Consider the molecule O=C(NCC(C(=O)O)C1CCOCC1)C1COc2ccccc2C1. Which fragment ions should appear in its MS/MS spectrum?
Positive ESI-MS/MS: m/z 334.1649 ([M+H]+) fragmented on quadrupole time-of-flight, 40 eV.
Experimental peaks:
m/z	abundance	Ion
95.0502	100	C6H7O+
133.0657	76	C9H9O+
105.0708	29	C8H9+
139.0762	18	C8H11O2+
97.0655	12	C6H9O+
161.0606	6	C10H9O2+
93.0707	6	C7H9+
95.0865	6	C7H11+
81.0707	5	C6H9+
127.0765	5	C7H11O2+
91.0550	4	C7H7+
83.0503	4	C5H7O+
111.0814	3	C7H11O+
79.0556	3	C6H7+
77.0397	3	C6H5+
128.1084	2	C7H14NO+
